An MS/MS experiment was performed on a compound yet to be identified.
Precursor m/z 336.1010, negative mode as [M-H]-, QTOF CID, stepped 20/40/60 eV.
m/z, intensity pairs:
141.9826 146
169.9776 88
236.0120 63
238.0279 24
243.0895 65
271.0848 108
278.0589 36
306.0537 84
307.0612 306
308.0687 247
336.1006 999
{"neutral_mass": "337.1081", "precursor_ion": "C17H19ClNO4-", "fragments": "308.0687 C15H15ClNO4-; 307.0612 C15H14ClNO4-; 306.0537 C15H13ClNO4-; 271.0848 C15H13NO4-; 243.0895 C14H13NO3-; 236.0120 C11H7ClNO3-; 169.9776 C7H3ClO3-; 141.9826 C6H3ClO2-", "neutral_losses": "C2H4 (ethylene) to 308.0687", "formula": "C17H20ClNO4", "rdbe": "8", "groups": "amide; phenol; alcohol; benzene ring; pyrrolidine; aryl chloride", "smiles": "CCOc1cc(C(=O)N2CC3CC4CC3C2C4O)cc(Cl)c1O", "name": "4-(3-chloro-5-ethoxy-4-hydroxybenzoyl)-4-azatricyclo[4.2.1.0,3,7]nonan-2-ol"}
